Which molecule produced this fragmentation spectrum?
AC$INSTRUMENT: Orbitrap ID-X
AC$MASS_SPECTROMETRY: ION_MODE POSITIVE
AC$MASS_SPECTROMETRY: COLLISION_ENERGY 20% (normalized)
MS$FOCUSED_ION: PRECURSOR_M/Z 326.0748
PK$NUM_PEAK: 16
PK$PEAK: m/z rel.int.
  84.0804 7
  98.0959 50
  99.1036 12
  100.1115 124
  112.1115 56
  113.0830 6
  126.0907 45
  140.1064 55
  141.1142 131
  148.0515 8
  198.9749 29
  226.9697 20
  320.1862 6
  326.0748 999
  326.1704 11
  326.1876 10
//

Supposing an [M+H]+ ion, M works out to 326.0748 - 1.0073 = 325.0675 Da.
Allowing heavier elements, C15H20BrNO2 fits at -0.7 ppm (RDBE 6).
Observed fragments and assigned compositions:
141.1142 C8H15NO+, loss of C7H6BrO
140.1064 C8H14NO+, loss of C7H7BrO
126.0907 C7H12NO+, loss of C8H9BrO
112.1115 C7H14N+, loss of C8H7BrO2
100.1115 C6H14N+, loss of C9H7BrO2
98.0959 C6H12N+, loss of C9H9BrO2
Fragment-to-structure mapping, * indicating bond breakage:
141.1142 *CC(=O)N1CCC(C)CC1
140.1064 *CC(=O)N1CCC(C)CC1
126.0907 *C(=O)N1CCC(C)CC1
100.1115 *N1CCC(C)CC1
This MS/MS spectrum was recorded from C1CN(C(=O)COc2ccc(Br)c(C)c2)CCC1C, which has the formula C15H20BrNO2.
